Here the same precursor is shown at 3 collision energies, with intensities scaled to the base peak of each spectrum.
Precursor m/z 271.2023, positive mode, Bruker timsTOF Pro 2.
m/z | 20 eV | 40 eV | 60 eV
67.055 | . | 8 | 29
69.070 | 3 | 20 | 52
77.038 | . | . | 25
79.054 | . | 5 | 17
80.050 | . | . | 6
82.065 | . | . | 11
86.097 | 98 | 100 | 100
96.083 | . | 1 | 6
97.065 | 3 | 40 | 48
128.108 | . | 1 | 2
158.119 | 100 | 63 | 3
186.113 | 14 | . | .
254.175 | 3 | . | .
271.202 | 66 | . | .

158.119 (C8H16NO2+) is most intense at low collision energy but is overtaken by 86.097 (C5H12N+) at high collision energy.
1. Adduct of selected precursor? [M+H]+
2. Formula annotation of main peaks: 186.113 C9H16NO3+, 158.119 C8H16NO2+, 97.065 C6H9O+, 86.097 C5H12N+, 82.065 C5H8N+, 79.054 C6H7+, 77.038 C6H5+, 69.070 C5H9+
3. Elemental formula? C14H26N2O3
4. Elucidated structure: CCC(C)C(N)C(=O)N1CCOC2(CCOCC2)C1
